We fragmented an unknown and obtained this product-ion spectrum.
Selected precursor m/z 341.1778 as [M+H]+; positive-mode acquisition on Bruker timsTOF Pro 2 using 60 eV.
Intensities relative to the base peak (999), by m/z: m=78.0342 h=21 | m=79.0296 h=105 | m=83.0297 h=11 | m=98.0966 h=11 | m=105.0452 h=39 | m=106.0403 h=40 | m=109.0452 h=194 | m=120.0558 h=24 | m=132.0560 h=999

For [M+H]+ the neutral molecule weighs 341.1778 - 1.0073 = 340.1705.
formula_candidates=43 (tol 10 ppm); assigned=C19H21FN4O; error=+1.7 ppm; rdbe=11
Sub-formulas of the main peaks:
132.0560 C7H6N3+, loss of C12H16FNO
109.0452 C7H6F+, loss of C12H16N4O; fluorobenzyl
The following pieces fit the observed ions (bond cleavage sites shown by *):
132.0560 *Cc1cnc2cnccn12
109.0452 *Cc1ccccc1F
Assigned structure Fc1ccccc1COC1CCCN(Cc2cnc3cnccn23)C1; molecular formula C19H21FN4O.
